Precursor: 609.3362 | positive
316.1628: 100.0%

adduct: [2M+Na]+
formula: C15H23N3O3
fragments: 316.1628 C15H23N3NaO3+
rdbe: 6
instrument: Bruker timsTOF Pro 2
collision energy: stepped 20/40/60 eV
ccs: 245.7
